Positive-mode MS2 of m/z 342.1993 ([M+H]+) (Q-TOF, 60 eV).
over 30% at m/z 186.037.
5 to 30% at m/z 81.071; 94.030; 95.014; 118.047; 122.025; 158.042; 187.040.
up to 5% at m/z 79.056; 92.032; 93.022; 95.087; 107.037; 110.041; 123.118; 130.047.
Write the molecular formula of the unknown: C17H25F2N3O2. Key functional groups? amide, secondary amine, pyridine, piperidine. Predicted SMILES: CC1(C)CC(NC(=O)c2ccc(OCC(F)F)nc2)CC(C)(C)N1.
